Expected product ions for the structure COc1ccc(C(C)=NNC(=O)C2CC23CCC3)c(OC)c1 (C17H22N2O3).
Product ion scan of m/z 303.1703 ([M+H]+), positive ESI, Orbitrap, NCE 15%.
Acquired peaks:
strong (>30%): 178.086 303.170
medium (5-30%): 165.102 195.113
weak (<5%): 180.102
